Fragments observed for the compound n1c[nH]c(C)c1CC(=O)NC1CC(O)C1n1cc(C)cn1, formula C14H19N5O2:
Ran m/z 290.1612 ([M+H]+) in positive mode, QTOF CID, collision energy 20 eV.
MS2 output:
| m/z | rel. int. |
|---|---|
| 123.056 | 100 |
| 168.114 | 87 |
| 290.162 | 44 |
| 95.061 | 5 |
| 272.152 | 3 |
CCS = 175.0
